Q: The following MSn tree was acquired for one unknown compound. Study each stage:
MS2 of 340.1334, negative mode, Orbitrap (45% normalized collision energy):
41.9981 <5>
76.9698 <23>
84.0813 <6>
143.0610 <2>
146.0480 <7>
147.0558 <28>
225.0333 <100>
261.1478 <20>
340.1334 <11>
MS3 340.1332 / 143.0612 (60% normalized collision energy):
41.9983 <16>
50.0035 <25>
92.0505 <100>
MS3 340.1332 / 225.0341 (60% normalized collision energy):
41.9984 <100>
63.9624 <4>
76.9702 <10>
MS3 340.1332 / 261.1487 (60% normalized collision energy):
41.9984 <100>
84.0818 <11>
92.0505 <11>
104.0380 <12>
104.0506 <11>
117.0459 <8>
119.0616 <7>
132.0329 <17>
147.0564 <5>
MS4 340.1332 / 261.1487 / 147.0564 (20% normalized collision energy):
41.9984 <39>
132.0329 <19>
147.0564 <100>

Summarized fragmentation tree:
C15H22N3O4S-, minus C6H15NO4S gives C9H7N2-
C15H22N3O4S-, minus C6H13NO gives C9H9N2O3S-
C15H22N3O4S-, minus CH3O2S gives C14H19N3O2-, minus C6H12NO gives C8H7N2O-
- Precursor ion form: [M-H]-
- Formula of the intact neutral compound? C15H23N3O4S
- Give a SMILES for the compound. CC1CN(C(=O)NCc2cccc(NS(C)(=O)=O)c2)CCCO1
